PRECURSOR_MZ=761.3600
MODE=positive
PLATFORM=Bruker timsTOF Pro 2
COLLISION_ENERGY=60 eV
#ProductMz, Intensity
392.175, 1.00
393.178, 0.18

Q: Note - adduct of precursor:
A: [2M+Na]+
Q: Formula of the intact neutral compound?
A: C21H24FN3O2
Q: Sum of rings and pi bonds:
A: 11
